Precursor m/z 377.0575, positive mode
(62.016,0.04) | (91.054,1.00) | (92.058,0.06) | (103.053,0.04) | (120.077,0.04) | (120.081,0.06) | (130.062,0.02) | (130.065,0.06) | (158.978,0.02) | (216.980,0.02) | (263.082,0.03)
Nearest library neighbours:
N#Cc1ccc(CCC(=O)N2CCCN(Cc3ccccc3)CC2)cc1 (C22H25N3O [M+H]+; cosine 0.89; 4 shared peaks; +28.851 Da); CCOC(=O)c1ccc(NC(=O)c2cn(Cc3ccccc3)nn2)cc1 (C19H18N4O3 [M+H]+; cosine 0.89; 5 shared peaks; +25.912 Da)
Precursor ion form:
[M+H]+
Top-ranked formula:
C17H14Cl2N4O2
Fragment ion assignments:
91.054 C7H7+
Which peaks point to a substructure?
91.054 = benzyl/tropylium
What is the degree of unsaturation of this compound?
12
Propose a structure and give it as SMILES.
COc1cc(Cl)c(Cl)cc1NC(=O)c1cn(Cc2ccccc2)nn1
MS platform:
Bruker timsTOF Pro 2
Which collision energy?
40 eV
Collision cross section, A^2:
187.4
